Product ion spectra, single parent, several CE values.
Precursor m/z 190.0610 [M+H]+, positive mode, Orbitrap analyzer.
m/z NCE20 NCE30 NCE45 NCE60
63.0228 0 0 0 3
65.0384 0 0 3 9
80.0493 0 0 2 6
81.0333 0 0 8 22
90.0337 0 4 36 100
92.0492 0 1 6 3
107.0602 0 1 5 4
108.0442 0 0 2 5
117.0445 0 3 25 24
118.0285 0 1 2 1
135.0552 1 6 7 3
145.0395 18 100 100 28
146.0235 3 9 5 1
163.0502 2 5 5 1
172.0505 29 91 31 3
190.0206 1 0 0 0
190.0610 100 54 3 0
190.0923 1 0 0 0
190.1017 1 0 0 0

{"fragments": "172.0505 C9H6N3O+", "formula": "C9H7N3O2", "smiles": "O=C(O)c1ccccc1-n1cncn1"}
